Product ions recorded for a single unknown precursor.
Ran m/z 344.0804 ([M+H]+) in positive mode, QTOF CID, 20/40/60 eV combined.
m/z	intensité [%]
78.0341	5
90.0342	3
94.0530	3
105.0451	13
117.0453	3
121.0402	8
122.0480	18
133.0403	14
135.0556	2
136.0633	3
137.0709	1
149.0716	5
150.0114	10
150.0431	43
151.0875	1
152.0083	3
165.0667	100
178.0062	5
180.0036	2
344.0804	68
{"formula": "C17H14ClN3O3", "smiles": "COc1ccc(NC(=O)c2cc(-c3cccc(Cl)c3)no2)c(C)n1"}
